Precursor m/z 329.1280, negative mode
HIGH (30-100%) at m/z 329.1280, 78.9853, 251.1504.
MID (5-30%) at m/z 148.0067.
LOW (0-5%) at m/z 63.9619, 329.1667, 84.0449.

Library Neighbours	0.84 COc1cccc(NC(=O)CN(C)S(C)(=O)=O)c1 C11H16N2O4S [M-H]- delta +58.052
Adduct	[M-H]-
Neutral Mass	330.1362
Formula	C13H22N4O4S
Precursor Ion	C13H21N4O4S-
Fragments	251.1504 C12H19N4O2-, 148.0067 C4H6NO3S-, 78.9853 CH3O2S-
Smiles	CN(CC(=O)Nc1cnn(CC2CCOCC2)c1)S(C)(=O)=O
Instrument	Orbitrap ID-X
Collision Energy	NCE 20%
